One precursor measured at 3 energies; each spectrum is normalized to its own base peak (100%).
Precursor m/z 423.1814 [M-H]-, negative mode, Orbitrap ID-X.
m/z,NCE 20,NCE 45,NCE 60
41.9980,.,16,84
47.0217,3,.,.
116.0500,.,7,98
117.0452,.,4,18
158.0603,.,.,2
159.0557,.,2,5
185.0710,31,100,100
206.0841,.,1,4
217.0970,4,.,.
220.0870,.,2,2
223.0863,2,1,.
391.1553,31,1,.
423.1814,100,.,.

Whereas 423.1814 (C26H23N4O2-) is the most intense fragment under gentle conditions, 185.0710 (C11H9N2O-) prevails under harsh ones.
FRAGMENTS: 391.1553 C25H19N4O-, 185.0710 C11H9N2O-, 117.0452 C7H5N2-, 116.0500 C8H6N-, 41.9980 CNO-
FORMULA: C26H24N4O2
SMILES: COCCn1c(C(=O)NC(c2ccccc2)c2nc3ccccc3[nH]2)cc2ccccc21
